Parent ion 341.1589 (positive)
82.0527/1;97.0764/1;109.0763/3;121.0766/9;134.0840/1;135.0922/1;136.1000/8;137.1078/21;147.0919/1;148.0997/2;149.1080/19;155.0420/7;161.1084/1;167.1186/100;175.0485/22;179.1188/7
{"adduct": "[M+H]+", "candidate_formulas": "C16H19F3N4O (+1.6 ppm), C12H21N8O2P (-2.6 ppm), C15H29FO3S2 (-7.6 ppm); 50 CHNOPSFCl formulas within 10 ppm", "formula": "C16H19F3N4O", "fragments": "175.0485 C7H6F3N2+; 167.1186 C9H15N2O+; 137.1078 C8H13N2+", "rdbe": "8", "groups": "pyridine; imidazole; trifluoromethyl", "smiles": "c1(NCC2CCOC2c2nccn2CC)cccc(C(F)(F)F)n1", "instrument": "Bruker timsTOF Pro 2", "collision_energy": "40 eV", "ccs": "168.6"}
